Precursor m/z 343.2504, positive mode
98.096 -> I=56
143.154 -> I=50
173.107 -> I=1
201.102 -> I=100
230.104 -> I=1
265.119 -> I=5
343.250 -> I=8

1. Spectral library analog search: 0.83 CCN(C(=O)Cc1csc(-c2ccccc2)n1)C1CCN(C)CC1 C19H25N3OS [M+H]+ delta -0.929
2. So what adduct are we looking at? [M+H]+
3. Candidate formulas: C17H31FN4O2 (+0.1 ppm), C18H35N2O2P (-1.4 ppm), C10H31FN10S (-1.9 ppm), C12H32ClFN8 (+2.6 ppm), C20H30N4O (+3.4 ppm); 9 CHNOPSFCl formulas within 5 ppm
4. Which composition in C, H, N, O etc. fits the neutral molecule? C20H30N4O
5. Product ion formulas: 201.102 C12H13N2O+; 143.154 C8H19N2+; 98.096 C6H12N+
6. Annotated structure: CN(C)CC1CCN(C(=O)C(C)(C)Cc2nc3ccccc3[nH]2)CC1
7. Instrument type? Orbitrap ID-X
8. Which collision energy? NCE 20%
